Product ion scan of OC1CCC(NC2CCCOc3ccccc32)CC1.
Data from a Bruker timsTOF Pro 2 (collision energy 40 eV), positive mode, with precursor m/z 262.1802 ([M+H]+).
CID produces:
{77.0395, 4} <C6H5+>
{79.0551, 3} <C6H7+>
{81.0706, 3} <C6H9+>
{91.0549, 88} <C7H7+>
{107.0498, 44} <C7H7O+>
{117.0706, 5} <C9H9+>
{119.0499, 3} <C8H7O+>
{119.0861, 33} <C9H11+>
{127.0549, 2} <C10H7+>
{128.0626, 4} <C10H8+>
{129.0703, 7} <C10H9+>
{131.0495, 3} <C9H7O+>
{132.0575, 22} <C9H8O+>
{145.0651, 3} <C10H9O+>
{147.0809, 100} <C10H11O+>
CCS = 163.7
